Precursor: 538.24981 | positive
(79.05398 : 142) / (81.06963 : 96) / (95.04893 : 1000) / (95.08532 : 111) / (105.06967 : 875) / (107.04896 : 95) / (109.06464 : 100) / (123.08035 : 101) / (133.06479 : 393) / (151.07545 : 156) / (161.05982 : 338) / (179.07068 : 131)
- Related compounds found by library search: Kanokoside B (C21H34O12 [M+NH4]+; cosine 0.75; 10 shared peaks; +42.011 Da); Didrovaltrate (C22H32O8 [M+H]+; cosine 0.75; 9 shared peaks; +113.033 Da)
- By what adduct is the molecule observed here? [M+NH4]+
- Mass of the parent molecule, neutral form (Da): 520.2156
- Possible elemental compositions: C23H36O13 (+0.8 ppm), C15H34F2N10O4S2 (-2.7 ppm), C26H34FN2O6P (+4.1 ppm); 175 CHNOPSFCl formulas within 5 ppm
- Deduce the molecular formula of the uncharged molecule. C23H36O13
- What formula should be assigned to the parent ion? C23H40NO13+
- Assign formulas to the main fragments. 179.07068 C10H11O3+; 161.05982 C10H9O2+; 151.07545 C9H11O2+; 133.06479 C9H9O+; 105.06967 C8H9+; 95.08532 C7H11+; 95.04893 C6H7O+; 79.05398 C6H7+
- Notes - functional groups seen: ester, alcohol, glycoside
- Best-matching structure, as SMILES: CC(=O)OCC1(O)C(O)CC2C(COC3OC(CO)C(O)C(O)C3O)=COC(OC(=O)CC(C)C)C21
- Instrument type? Orbitrap ID-X
- CE: 60% (normalized)
